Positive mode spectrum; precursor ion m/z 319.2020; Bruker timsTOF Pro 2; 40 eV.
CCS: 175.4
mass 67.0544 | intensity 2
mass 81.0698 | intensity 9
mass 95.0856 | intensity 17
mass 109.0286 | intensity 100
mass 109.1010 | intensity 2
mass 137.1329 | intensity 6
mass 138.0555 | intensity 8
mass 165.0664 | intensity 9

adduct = [M+H-H2O]+
candidate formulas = C18H28N2O4 (+1.1 ppm), C15H29FN2O5 (-2.3 ppm), C17H33ClO4 (-4.3 ppm), C16H27F3N2O2 (+8.4 ppm); 25 CHNOPSFCl formulas within 10 ppm
formula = C18H28N2O4
fragments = 165.0664 C8H9N2O2+; 138.0555 C7H8NO2+; 109.0286 C6H5O2+; 95.0856 C7H11+; 81.0698 C6H9+
rdbe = 6
smiles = Cc1occc1C(=O)NCC(=O)NC1(CO)CC(C)CC(C)(C)C1
name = N-[1-(hydroxymethyl)-3,3,5-trimethylcyclohexyl]-2-[(2-methylfuran-3-yl)formamido]acetamide
